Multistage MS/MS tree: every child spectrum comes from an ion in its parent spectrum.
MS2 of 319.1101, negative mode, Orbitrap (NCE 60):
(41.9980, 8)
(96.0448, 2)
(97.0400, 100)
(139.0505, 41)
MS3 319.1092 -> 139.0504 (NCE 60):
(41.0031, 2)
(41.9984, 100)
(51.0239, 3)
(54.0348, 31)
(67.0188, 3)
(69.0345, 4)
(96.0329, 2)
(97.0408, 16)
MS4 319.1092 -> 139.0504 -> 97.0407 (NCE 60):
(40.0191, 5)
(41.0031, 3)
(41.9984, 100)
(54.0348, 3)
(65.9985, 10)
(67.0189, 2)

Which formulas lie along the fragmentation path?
C16H16FN2O4- -(C10H9FO2)-> C6H7N2O2- -(C2H2O)-> C4H5N2O-
{"adduct": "[M-H]-", "formula": "C16H17FN2O4", "class": "Halobenzenes", "smiles": "COC(=O)C1C(c2cccc(F)c2)c2c([nH][nH]c2=O)CC1(C)O"}
